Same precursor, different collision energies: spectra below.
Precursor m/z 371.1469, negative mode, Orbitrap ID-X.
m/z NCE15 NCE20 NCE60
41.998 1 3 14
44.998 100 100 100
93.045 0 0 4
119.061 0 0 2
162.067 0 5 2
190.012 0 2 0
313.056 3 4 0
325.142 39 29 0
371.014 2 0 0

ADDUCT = [M+HCOO]-
FORMULA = C16H18N6O2
SMILES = Cc1ncncc1C(=O)N1CCN(c2ncccc2C(N)=O)CC1
